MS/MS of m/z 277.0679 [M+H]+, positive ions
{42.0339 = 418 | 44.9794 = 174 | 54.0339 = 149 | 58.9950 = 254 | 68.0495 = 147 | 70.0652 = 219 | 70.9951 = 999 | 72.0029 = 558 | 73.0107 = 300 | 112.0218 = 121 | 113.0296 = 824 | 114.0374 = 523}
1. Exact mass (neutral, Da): 276.0602
2. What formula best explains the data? C10H16N2O3S2
3. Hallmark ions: 70.0652 = pyrrolinium (proline/pyrrolidine immonium)
4. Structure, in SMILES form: n1c(C)sc(S(=O)(=O)N2CCC(OC)C2)c1C
5. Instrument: Orbitrap ID-X
6. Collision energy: NCE 60
